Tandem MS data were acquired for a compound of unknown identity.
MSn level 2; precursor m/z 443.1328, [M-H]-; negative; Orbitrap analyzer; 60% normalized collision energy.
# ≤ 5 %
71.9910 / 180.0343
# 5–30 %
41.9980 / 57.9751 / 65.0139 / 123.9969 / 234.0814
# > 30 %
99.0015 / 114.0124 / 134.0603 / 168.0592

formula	C20H24N6O2S2
smiles	Cc1cccc(C(=O)NC(c2nnc(SCC(=O)Nc3nccs3)n2C)C(C)C)c1
